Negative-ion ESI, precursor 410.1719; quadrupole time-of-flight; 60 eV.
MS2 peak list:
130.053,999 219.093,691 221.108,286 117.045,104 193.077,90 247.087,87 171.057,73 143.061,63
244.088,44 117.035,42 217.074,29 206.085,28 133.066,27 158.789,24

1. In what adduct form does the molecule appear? [M+HCOO]-
2. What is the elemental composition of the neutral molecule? C21H23N3O3
3. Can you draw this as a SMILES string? O=C(CCc1nc2ccccc2n1-c1ccccc1)NC1(CO)CCOC1
